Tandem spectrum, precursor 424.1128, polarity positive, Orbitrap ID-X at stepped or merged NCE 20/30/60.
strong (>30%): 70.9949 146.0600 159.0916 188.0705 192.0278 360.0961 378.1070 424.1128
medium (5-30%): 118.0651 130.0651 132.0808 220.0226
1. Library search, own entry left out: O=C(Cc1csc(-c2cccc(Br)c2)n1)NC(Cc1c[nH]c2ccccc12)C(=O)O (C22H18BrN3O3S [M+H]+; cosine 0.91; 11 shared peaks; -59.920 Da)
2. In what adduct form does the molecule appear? [M+H]+
3. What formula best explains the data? C22H18FN3O3S
4. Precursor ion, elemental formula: C22H19FN3O3S+
5. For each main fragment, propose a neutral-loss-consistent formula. 192.0278 C10H7FNS+, 188.0705 C11H10NO2+, 159.0916 C10H11N2+
6. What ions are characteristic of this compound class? 159.0916 = tryptophan immonium; 130.0651 = indolylmethyl (quinolinium)
7. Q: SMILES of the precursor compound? O=C(Cc1csc(-c2ccc(F)cc2)n1)NC(Cc1c[nH]c2ccccc12)C(=O)O
